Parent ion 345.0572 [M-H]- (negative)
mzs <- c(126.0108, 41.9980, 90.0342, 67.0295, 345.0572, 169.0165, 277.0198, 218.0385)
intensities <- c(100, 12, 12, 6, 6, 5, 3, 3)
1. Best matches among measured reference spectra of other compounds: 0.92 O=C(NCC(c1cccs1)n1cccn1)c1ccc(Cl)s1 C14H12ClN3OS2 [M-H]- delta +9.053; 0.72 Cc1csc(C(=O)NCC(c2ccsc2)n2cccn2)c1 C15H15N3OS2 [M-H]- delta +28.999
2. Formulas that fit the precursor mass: C8H19ClN6O3S2 (-1.1 ppm), C13H12F6O4 (+1.4 ppm), C15H15N4O2PS (-2.5 ppm), C9H14F3N4O5P (-2.6 ppm), C16H15ClN4OS (-3.0 ppm); 59 CHNOPSFCl formulas within 5 ppm
3. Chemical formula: C16H15ClN4OS
4. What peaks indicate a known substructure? 41.9980 = cyanate
5. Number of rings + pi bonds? 11
6. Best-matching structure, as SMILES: O=C(NCC(c1ccsc1)n1cccn1)Nc1ccccc1Cl
7. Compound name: 1-(2-chlorophenyl)-3-[2-(1H-pyrazol-1-yl)-2-(thiophen-3-yl)ethyl]urea
8. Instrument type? Orbitrap ID-X
9. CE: stepped or merged NCE 15/20/60
